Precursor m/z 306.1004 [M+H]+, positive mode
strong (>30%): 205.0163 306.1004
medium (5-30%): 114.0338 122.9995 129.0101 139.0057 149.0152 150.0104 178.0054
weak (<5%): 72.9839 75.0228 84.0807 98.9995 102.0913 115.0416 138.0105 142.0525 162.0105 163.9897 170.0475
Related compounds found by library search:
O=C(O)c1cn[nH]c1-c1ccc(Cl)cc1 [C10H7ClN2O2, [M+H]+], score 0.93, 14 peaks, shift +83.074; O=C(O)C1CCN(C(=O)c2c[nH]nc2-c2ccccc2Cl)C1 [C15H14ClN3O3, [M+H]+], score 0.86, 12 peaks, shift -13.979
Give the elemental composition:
C15H16ClN3O2
Determine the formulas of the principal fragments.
205.0163 C10H6ClN2O+; 142.0525 C9H6N2+; 75.0228 C6H3+
Which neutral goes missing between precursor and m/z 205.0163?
C5H11NO
Molecular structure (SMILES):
CCC1(O)CN(C(=O)c2cn[nH]c2-c2ccccc2Cl)C1
Instrument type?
Orbitrap ID-X, MSn scans merged into one pseudo-MS2
CE:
NCE 20/30/40/60 merged
